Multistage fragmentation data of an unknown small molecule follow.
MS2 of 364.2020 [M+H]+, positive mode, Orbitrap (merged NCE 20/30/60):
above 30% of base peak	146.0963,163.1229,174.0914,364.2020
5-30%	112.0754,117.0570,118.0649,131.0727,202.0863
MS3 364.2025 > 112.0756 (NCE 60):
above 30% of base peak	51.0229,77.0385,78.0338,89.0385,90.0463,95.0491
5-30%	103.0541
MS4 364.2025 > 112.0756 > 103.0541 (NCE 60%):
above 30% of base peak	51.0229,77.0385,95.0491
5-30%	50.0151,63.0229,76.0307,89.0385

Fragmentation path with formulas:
C22H26N3O2+ -(C16H16N2O)-> C6H10NO+
1. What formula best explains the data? C22H25N3O2
2. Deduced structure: CCOc1cccc2[nH]cc(CC(=O)NCC3(c4ccccn4)CCC3)c12
